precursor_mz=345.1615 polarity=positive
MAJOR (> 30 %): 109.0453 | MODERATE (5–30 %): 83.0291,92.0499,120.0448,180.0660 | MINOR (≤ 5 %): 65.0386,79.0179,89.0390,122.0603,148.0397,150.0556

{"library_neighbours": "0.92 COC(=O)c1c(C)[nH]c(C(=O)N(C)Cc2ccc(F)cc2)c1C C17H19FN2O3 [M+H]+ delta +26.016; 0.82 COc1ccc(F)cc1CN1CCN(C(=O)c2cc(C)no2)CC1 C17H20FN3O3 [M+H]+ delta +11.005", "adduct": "[M+H]+", "formula": "C19H21FN2O3", "smiles": "COC(=O)c1c(C)[nH]c(C(=O)N(Cc2ccccc2F)C2CC2)c1C", "name": "methyl 5-{cyclopropyl[(2-fluorophenyl)methyl]carbamoyl}-2,4-dimethyl-1H-pyrrole-3-carboxylate", "instrument": "Bruker timsTOF Pro 2", "collision_energy": "60 eV", "ccs": "181.2"}
